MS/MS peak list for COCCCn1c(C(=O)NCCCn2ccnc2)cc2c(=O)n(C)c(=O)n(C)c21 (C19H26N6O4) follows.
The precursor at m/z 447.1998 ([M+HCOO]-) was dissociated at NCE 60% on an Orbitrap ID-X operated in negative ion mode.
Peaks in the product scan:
178.0614 = 100% / 329.1359 = 50% / 163.0375 = 16% / 261.0982 = 11% / 67.0295 = 10% / 233.0671 = 5% / 221.0671 = 5% / 44.9977 = 5% / 177.0537 = 2% / 369.1672 = 2%
